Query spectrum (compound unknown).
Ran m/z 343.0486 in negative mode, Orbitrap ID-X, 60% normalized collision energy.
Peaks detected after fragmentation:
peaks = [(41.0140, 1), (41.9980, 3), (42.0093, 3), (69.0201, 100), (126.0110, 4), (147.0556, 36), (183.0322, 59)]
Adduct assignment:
[M+Cl]-
Elemental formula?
C12H13ClN6O2
Deduced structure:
CNC(=O)c1cc(NC(=O)CCn2cnnn2)ccc1Cl
